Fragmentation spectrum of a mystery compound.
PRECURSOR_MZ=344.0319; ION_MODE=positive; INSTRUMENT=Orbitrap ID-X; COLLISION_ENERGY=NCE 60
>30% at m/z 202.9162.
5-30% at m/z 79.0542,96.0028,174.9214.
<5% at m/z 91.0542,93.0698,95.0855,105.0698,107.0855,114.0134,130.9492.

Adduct [M+H]+ -> M = 344.0319 - 1.0073 = 343.0246 Da
Elemental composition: C14H18BrNO2S, +1.3 ppm, RDBE 6.
How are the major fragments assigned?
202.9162 C6H4BrOS+, loss of C8H15NO
174.9214 C5H4BrS+, loss of C9H15NO2
96.0028 C5H4S+, loss of C9H15BrNO2
79.0542 C6H7+, loss of C8H12BrNO2S
Everything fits Cc1cc(C(=O)N2CCC3(CO)CCCC23)c(Br)s1, a C14H18BrNO2S molecule.
